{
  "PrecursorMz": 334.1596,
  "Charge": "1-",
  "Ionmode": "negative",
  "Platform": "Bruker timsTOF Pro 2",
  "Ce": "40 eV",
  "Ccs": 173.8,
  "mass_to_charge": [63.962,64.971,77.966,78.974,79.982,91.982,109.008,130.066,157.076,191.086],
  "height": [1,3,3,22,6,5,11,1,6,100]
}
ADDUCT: [M-H]-
FORMULA: C17H25N3O2S
GROUPS: sulfonamide, benzene ring, indole
SMILES: C(Cc1c[nH]c2ccccc12)NS(=O)(=O)N(C)C1CCCCC1
